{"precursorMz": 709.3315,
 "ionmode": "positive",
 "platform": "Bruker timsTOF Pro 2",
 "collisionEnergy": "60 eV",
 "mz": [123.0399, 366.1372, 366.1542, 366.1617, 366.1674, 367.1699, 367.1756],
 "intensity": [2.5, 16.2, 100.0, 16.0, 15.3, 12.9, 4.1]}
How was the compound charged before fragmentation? [2M+Na]+. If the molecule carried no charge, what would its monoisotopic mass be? 343.1696. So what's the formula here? C19H22FN3O2.
